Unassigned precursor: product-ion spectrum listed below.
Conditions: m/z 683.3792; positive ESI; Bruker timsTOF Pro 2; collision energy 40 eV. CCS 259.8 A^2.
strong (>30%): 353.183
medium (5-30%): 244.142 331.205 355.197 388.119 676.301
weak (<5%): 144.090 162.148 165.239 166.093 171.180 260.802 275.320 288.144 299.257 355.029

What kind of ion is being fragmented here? [2M+Na]+
Molecule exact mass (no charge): 330.1943
Which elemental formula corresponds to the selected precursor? C38H52N4NaO6+
Peak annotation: 353.183 C19H26N2NaO3+
Calculated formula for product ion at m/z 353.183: C19H26N2NaO3+
Which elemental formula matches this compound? C19H26N2O3
Note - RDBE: 8
Which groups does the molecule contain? urea; benzene ring
Molecule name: 1-(2,3-dihydro-1H-inden-2-yl)-3-{3-ethoxy-5-oxaspiro[3.4]octan-1-yl}urea
Propose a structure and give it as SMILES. CCOC1CC(NC(=O)NC2Cc3ccccc3C2)C12CCCO2
